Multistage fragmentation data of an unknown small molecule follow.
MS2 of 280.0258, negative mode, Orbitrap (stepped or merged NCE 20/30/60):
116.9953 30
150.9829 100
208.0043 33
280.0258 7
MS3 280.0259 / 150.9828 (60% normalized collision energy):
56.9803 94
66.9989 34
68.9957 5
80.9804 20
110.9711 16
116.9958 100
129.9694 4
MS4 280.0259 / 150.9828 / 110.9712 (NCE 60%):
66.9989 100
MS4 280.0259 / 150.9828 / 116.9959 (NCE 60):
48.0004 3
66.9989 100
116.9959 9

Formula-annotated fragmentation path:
C10H9F3NO3S-, minus C5H7NO3 gives C5H2F3S-, minus F2H2 gives C5FS-
C10H9F3NO3S-, minus C5H7NO3 gives C5H2F3S-, minus H2S gives C5F3-
{"adduct": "[M-H]-", "formula": "C10H10F3NO3S", "smiles": "CN(CCC(=O)O)C(=O)c1ccsc1C(F)(F)F"}
